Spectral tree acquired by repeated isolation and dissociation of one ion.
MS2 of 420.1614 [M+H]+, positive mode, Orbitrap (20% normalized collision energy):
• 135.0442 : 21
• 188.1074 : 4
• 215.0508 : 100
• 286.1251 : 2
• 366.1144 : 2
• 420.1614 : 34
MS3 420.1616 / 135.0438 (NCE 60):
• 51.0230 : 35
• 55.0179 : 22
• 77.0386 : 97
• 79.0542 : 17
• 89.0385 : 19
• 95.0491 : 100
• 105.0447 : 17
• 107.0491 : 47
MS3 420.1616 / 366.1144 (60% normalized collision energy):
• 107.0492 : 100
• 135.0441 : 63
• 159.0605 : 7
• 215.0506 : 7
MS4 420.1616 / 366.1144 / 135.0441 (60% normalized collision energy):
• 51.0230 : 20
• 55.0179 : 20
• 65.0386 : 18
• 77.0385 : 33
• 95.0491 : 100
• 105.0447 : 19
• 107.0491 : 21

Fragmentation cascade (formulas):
C25H23FNO4+, minus C17H16FNO2 gives C8H7O2+
C25H23FNO4+, minus C4H6 gives C21H17FNO4+, minus C13H10FNO2 gives C8H7O2+
Identify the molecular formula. C25H22FNO4. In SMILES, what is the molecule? c1cc(CN(CC2CC2)C(=O)c2ccc(Oc3ccccc3F)cc2)ccc1C(=O)O.
